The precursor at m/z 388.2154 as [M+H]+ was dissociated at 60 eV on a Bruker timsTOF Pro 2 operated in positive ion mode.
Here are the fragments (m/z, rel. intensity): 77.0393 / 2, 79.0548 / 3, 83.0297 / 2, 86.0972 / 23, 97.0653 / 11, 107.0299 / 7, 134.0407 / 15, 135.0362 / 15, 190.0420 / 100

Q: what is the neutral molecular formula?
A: C20H26FN5O2
Q: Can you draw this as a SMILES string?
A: O=C(NCC1(N2CCCCC2)CCOCC1)c1cnn(-c2ccc(F)cc2)n1
